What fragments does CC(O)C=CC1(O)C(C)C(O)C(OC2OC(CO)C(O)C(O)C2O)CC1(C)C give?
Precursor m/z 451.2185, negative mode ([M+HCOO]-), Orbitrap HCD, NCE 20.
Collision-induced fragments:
intense, over 30% at m/z 405.2106, 44.9980 [CHO2-].
moderate, 5 to 30% at m/z 161.0455 [C6H9O5-], 101.0244 [C4H5O3-], 451.2163, 243.1593 [C13H23O4-].
faint, up to 5% at m/z 71.0138 [C3H3O2-], 113.0245 [C5H5O3-].
